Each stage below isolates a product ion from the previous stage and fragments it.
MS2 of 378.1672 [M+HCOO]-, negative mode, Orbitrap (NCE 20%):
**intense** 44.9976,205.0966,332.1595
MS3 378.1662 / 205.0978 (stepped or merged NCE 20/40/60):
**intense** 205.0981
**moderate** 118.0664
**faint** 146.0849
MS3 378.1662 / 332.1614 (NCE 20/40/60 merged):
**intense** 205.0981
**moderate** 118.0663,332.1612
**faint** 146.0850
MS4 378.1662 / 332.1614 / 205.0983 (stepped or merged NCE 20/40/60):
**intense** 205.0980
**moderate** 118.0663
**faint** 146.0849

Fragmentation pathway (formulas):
C18H24N3O6-, minus C7H11NO4 gives C11H13N2O2-
C18H24N3O6-, minus CH2O2 gives C17H22N3O4-, minus C6H9NO2 gives C11H13N2O2-
Q: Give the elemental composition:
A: C17H23N3O4
Q: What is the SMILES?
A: C1CC(NC(=O)Nc2ccc3c(c2)CN(C(=O)OC)CC3)CCO1
